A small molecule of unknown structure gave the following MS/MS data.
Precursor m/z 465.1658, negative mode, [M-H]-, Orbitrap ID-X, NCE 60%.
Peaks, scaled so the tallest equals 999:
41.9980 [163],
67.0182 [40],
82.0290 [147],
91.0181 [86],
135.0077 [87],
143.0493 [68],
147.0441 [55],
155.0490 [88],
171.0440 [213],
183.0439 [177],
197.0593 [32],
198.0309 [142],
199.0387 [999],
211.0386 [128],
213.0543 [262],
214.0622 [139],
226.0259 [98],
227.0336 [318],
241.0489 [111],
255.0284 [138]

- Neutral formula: C25H26N2O7
- SMILES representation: COc1cc(C2C(C(=O)c3ccco3)=C(O)C(=O)N2c2cc(C)on2)ccc1OCCC(C)C
